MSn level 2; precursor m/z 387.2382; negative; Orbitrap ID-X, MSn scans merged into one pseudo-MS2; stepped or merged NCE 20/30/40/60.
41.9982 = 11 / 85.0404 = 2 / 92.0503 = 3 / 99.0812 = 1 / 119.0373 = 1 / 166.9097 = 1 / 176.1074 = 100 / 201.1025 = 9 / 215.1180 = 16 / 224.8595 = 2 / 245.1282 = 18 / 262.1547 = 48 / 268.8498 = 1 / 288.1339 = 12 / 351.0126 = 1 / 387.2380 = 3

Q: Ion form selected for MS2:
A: [M-H]-
Q: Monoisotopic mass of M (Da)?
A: 388.2474
Q: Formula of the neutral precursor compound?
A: C21H32N4O3
Q: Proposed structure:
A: CC(C)(C)C(=O)Nc1ccc(C(=O)NCCNC(=O)NC2CCCCC2)cc1
